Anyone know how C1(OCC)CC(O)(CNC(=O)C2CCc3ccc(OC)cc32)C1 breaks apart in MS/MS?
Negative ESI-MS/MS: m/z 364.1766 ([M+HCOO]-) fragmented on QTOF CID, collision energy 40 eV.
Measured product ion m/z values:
LARGE, > 30 %: 98.062 | MEDIUM, 5–30 %: 96.045 / 109.017 / 124.039 / 272.127 | SMALL, ≤ 5 %: 230.082 / 272.144
